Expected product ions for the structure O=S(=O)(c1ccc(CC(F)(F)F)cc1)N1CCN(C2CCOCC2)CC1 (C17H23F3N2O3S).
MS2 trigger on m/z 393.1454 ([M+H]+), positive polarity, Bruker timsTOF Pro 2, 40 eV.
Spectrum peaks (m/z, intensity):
# +++ over 30%
321.089,309.090
# ++ 5 to 30%
114.092,128.108,393.148,97.077,85.077,86.085,85.066,125.108
# + up to 5%
126.093,335.105,98.085,170.142,83.061
